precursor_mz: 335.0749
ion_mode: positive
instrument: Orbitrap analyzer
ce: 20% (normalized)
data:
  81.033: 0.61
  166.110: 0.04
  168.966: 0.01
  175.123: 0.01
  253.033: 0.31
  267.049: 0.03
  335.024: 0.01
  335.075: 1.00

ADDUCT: [M+H]+
FORMULA: C16H19BrN2O
SMILES: Brc1ccccc1CN1CCN(Cc2ccco2)CC1
